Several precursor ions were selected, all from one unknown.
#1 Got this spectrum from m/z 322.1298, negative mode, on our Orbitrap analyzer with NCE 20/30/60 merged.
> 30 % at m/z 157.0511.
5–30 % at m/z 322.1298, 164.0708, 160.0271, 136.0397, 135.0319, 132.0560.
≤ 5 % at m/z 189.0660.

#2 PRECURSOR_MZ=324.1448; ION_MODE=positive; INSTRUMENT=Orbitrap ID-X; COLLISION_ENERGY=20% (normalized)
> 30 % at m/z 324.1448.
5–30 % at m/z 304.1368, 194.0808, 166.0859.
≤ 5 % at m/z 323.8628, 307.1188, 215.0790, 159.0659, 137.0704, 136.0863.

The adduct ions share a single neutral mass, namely 323.1371 from 322.1298 as [M-H]-; 323.1375 from 324.1448 as [M+H]+.
1. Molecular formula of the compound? C17H17N5O2
2. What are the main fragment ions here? from the [M+H]+ precursor, 307.1188 C17H15N4O2+; 159.0659 C8H7N4+; 137.0704 C7H9N2O+
3. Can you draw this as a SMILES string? CCOc1cc(C2N=C(N)Nc3nc4ccccc4n32)ccc1O
